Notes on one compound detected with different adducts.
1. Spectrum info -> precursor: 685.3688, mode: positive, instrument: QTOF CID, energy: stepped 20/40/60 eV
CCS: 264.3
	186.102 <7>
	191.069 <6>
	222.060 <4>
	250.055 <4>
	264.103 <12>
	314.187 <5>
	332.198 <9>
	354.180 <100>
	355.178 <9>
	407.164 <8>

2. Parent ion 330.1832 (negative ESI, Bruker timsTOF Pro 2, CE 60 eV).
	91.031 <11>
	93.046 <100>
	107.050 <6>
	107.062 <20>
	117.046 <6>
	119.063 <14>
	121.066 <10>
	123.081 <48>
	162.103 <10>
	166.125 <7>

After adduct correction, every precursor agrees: 331.1898 from 685.3688 as [2M+Na]+, 331.1905 from 330.1832 as [M-H]-.
FORMULA	C18H25N3O3
FRAGMENTS	from the [2M+Na]+ precursor, 354.180 C18H25N3NaO3+; 314.187 C18H24N3O2+; 191.069 C11H11O3+; 186.102 C11H12N3+
SMILES	O=C(O)CC1(CC(=O)N2CCN(c3ccccn3)CC2)CCCC1
